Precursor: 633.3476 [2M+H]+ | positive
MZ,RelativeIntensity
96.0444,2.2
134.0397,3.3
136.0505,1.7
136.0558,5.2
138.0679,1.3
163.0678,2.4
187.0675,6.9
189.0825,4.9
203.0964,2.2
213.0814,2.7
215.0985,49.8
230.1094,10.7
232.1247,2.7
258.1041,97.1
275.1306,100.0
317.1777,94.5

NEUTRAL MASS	316.1699
FORMULA	C17H21FN4O
FRAGMENTS	317.1777 C17H22FN4O+; 275.1306 C14H16FN4O+; 258.1041 C14H13FN3O+; 215.0985 C13H12FN2+; 189.0825 C11H10FN2+; 136.0558 C8H7FN+; 134.0397 C8H5FN+
SMILES	CC(C)N1C(=O)NC2CN(Cc3cc(F)ccc3C#N)CCC21
INSTRUMENT	Bruker timsTOF Pro 2
COLLISION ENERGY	60 eV
CCS	243.0
